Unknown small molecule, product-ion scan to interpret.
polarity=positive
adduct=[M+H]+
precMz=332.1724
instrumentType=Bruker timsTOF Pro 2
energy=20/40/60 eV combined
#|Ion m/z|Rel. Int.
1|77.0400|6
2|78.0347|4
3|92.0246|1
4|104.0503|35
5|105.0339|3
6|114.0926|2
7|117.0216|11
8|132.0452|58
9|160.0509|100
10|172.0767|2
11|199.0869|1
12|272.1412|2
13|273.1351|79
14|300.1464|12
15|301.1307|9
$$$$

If [M+H]+ is correct, the neutral compound is 332.1724 - 1.0073 = 331.1651 Da.
Got 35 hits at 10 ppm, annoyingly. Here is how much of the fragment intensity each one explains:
C16H21N5O3 +2.1 ppm, 100%
C10H22N9O2P +5.2 ppm, 69%
C14H18FN9 -5.4 ppm, 71%
C16H21F4N3 -6.2 ppm, 72%
C14H20F3N5O +9.4 ppm, 68%
The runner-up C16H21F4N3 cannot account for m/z 273.1351, which C16H21N5O3 explains as C14H17N4O2+.
Result: C16H21N5O3 explains the most MS/MS signal at +2.1 ppm, RDBE 9.
Main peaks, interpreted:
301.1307 C15H17N4O3+, loss of methylamine (CH5N)
300.1464 C15H18N5O2+, loss of methanol (CH4O)
273.1351 C14H17N4O2+, loss of C2H5NO
160.0509 C8H6N3O+, loss of C8H16N2O2
78.0347 C5H4N+, loss of C11H18N4O3
77.0400 C6H5+, loss of C10H17N5O3; phenyl
Suggested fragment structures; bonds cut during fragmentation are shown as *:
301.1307 *C(=O)C1(COC)CCCN1C(=O)c1ccc2c(c1)nnn2C
300.1464 *CC1(C(=O)NC)CCCN1C(=O)c1ccc2c(c1)nnn2C
273.1351 *C1(COC)CCCN1C(=O)c1ccc2c(c1)nnn2C
160.0509 *C(=O)c1ccc2c(c1)nnn2C
Taken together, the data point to 2-(methoxymethyl)-N-methyl-1-(1-methyl-1H-1,2,3-benzotriazole-5-carbonyl)pyrrolidine-2-carboxamide (C16H21N5O3; CNC(=O)C1(COC)CCCN1C(=O)c1ccc2c(c1)nnn2C).
